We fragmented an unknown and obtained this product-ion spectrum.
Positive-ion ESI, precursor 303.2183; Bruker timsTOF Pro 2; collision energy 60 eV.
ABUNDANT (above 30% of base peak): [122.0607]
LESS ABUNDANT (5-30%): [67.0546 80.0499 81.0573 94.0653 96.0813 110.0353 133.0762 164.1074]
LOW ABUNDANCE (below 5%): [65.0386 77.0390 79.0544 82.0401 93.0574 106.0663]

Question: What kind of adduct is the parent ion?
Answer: [M+H]+
Question: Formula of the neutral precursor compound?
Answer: C17H26N4O
Question: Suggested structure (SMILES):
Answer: Cc1cc(C(=O)Nc2cnn(CC(C)C)c2)c(C)n1C(C)C
